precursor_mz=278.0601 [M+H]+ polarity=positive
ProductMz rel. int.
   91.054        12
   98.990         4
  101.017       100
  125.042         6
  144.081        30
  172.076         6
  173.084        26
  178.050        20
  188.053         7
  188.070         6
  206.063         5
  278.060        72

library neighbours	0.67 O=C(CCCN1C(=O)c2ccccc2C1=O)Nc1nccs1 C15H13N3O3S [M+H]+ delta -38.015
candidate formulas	C12H11N3O3S (+2.6 ppm), C9H15ClF3NOS (+4.8 ppm), C8H11N3O8 (-6.5 ppm); 44 CHNOPSFCl formulas within 10 ppm
formula	C12H11N3O3S
smiles	c1(C)nnsc1C(=O)Nc1ccc(C(=O)O)cc1C
instrument	Bruker timsTOF Pro 2
collision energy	20/40/60 eV combined
ccs	162.9
